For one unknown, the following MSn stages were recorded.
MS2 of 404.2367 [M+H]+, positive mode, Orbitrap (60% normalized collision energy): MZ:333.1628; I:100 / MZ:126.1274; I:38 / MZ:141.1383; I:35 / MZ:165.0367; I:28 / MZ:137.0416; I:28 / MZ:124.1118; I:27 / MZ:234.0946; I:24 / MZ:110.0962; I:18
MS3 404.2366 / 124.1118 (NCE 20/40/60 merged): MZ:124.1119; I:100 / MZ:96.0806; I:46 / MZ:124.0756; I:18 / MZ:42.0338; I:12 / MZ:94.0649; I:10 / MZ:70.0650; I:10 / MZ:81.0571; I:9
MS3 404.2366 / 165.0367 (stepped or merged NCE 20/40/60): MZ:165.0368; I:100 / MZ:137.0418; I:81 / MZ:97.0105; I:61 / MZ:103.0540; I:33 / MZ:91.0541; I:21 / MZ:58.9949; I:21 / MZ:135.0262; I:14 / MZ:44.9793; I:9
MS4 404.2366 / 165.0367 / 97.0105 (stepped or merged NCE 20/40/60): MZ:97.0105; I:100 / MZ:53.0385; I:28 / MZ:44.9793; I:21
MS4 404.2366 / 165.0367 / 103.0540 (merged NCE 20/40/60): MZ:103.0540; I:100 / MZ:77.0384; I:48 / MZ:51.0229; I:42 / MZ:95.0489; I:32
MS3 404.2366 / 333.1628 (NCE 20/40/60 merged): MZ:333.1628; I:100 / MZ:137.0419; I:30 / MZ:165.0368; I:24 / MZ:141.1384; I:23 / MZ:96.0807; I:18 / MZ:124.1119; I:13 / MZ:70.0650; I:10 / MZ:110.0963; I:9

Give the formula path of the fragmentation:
C22H34N3O2S+, minus C14H20N2O2S gives C8H14N+
C22H34N3O2S+, minus C13H25N3O gives C9H9OS+, minus C4H4O gives C5H5S+
C22H34N3O2S+, minus C13H25N3O gives C9H9OS+, minus CH2OS gives C8H7+
C22H34N3O2S+, minus C4H9N gives C18H25N2O2S+
- What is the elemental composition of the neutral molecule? C22H33N3O2S
- Which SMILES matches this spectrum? CN1CCC(CCNC(=O)C2CCc3sc(C(=O)N4CCCC4)cc3C2)CC1
